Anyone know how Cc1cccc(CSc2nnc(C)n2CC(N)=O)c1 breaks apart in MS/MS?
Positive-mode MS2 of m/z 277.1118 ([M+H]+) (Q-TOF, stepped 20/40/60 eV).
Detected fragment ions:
**dominant [>30%]** 105.0709 [C8H9+]
**intermediate [5-30%]** 77.0400 [C6H5+], 79.0556 [C6H7+], 103.0554 [C8H7+], 277.1126 [C13H17N4OS+]
**minor [<5%]** 260.0866 [C13H14N3OS+]
